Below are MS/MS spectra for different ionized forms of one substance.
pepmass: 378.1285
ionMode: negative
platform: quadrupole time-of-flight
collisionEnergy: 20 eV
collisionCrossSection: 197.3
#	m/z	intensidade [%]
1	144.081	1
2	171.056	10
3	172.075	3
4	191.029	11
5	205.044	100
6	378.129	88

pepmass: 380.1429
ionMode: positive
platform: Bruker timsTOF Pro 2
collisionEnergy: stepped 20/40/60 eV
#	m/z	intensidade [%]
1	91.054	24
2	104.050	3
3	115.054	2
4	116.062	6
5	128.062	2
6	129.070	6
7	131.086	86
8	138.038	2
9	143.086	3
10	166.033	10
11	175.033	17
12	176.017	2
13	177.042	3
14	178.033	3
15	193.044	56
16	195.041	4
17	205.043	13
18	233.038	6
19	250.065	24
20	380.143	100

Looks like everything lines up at 379.1358 from 378.1285 as [M-H]-; 379.1356 from 380.1429 as [M+H]+ neutral.
FORMULA	C21H21N3O2S
FRAGMENTS	from the [M-H]- precursor, 205.044 C10H9N2OS-, 191.029 C9H7N2OS-
SMILES	O(CC(=O)NC1CCCc2ccccc21)c1ncnc2sc3c(c12)CCC3
